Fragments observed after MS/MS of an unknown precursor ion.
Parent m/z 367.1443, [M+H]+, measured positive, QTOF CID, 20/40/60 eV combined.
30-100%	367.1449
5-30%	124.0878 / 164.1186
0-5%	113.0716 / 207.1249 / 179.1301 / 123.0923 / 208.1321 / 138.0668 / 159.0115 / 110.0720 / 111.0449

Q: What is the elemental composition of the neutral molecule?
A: C16H22N4O4S
Q: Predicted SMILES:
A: Cc1cc(N2CCCC(NS(=O)(=O)c3cc(C)oc3C)C2=O)n(C)n1
